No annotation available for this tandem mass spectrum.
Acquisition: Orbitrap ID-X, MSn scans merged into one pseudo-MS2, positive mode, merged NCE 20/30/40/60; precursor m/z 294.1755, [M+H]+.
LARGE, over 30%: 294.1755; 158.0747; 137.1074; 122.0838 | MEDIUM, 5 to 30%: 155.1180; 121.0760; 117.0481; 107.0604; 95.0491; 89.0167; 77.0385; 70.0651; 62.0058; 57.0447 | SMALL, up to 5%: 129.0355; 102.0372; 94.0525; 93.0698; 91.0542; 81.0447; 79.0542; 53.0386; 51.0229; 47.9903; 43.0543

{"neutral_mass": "293.1674", "fragments": "158.0747 C6H12N3S+; 137.1074 C8H13N2+; 122.0838 C7H10N2+; 121.0760 C7H9N2+; 107.0604 C6H7N2+; 81.0447 C4H5N2+; 43.0543 C3H7+", "formula": "C14H23N5S", "rdbe": "6", "smiles": "CCCc1nsc(N(C)Cc2cc(C(C)(C)C)n[nH]2)n1"}
